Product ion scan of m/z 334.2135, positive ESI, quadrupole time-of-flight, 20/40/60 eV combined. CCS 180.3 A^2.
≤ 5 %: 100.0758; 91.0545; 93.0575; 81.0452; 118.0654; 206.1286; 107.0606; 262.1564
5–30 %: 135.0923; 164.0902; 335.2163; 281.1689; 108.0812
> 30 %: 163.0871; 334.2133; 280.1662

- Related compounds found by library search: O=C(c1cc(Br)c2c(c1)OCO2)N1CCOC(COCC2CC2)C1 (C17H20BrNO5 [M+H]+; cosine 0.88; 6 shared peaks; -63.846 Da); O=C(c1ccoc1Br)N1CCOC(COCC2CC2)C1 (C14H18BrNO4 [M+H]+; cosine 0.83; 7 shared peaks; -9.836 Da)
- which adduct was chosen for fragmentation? [M+H]+
- Which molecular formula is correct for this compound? C18H27N3O3
- Assign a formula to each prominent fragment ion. 280.1662 C14H22N3O3+; 163.0871 C9H11N2O+; 135.0923 C8H11N2+
- The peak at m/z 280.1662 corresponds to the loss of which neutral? C4H6
- Can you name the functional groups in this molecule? amide; morpholine; pyrazole
- Predicted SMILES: O=C(c1n[nH]c2c1CCCCC2)N1CCOC(COCC2CC2)C1
- State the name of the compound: 4-{1H,4H,5H,6H,7H,8H-cyclohepta[c]pyrazole-3-carbonyl}-2-[(cyclopropylmethoxy)methyl]morpholine
